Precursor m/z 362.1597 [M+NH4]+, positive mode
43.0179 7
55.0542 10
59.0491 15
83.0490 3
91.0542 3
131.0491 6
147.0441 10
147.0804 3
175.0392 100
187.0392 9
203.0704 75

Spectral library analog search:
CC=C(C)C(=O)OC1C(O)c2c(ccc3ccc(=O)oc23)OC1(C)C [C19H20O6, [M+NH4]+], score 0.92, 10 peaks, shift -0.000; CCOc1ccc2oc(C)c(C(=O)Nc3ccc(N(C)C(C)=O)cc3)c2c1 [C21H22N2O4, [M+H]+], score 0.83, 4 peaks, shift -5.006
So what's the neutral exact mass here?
344.1260
Assigned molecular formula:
C19H20O6
To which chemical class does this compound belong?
Phenylpropanoids and polyketides > Coumarins and derivatives > Pyranocoumarins
NP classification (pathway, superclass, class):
Shikimates and Phenylpropanoids; Coumarins; Pyranocoumarins
Substance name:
Qianhucoumarin A
Q: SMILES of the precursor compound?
o1c(=O)ccc2ccc3c(c12)C(OC(=O)C(C)=CC)C(O)C(C)(C)O3
Which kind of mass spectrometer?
Orbitrap ID-X
Which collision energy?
60% (normalized)
